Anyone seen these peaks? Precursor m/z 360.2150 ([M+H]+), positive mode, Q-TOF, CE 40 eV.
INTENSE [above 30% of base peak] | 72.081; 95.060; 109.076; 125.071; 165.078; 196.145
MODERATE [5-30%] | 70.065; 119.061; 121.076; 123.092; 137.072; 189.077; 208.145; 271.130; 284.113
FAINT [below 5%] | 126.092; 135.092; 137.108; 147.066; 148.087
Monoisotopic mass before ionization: 359.2070. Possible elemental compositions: C14H26FN7O3 (-1.1 ppm), C17H25N7O2 (+2.1 ppm), C17H30FN3O2S (+9.6 ppm); 35 CHNOPSFCl formulas within 10 ppm. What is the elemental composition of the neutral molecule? C17H25N7O2. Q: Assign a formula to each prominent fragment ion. 271.130 C13H15N6O+; 208.145 C11H18N3O+; 196.145 C10H18N3O+; 165.078 C7H9N4O+; 125.071 C6H9N2O+; 109.076 C6H9N2+; 95.060 C5H7N2+; 72.081 C4H10N+. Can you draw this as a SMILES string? CCN1CCOC(CNc2ccc(C(=O)NC)nn2)C1c1cnn(C)c1.
